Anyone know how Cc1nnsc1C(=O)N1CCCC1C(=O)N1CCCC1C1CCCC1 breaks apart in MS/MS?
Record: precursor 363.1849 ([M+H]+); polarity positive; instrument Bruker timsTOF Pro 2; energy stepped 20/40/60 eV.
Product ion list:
weak, ≤ 5 % at m/z 335.1797 123.1175 79.0547.
medium, 5–30 % at m/z 363.1853 224.0497 140.1440 125.0713 113.0711 98.0604 81.0705 70.9955 70.0658.
strong, > 30 % at m/z 263.1759 196.0432 168.0487 141.0665 98.9903.
Ion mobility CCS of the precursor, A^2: 187.8
